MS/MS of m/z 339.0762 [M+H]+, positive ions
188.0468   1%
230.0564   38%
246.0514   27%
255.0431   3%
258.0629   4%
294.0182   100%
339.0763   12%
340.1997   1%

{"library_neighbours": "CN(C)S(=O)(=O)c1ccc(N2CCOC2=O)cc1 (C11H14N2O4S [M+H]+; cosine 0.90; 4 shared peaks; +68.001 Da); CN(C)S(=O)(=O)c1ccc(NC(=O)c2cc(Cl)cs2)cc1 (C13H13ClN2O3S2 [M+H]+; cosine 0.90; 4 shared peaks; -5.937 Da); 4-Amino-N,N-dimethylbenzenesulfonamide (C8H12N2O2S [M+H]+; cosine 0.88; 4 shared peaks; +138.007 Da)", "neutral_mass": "338.0685", "candidate_formulas": "C13H14N4O5S (+1.3 ppm), C14H7FN8O2 (+3.9 ppm), C9H20ClFN2O6S (-7.5 ppm), C9H16ClN6O4P (+8.9 ppm); 112 CHNOPSFCl formulas within 10 ppm", "formula": "C13H14N4O5S", "fragments": "294.0182 C11H8N3O5S+, 230.0564 C11H8N3O3+", "neutral_losses": "C2H7N (dimethylamine or ethylamine) to 294.0182", "name": "N,N-dimethyl-3-[(5-methyl-1,2,4-oxadiazol-3-yl)methyl]-2-oxo-2,3-dihydro-1,3-benzoxazole-6-sulfonamide", "smiles": "Cc1nc(Cn2c(=O)oc3cc(S(=O)(=O)N(C)C)ccc32)no1", "instrument": "Bruker timsTOF Pro 2", "collision_energy": "20 eV", "ccs": "178.8"}
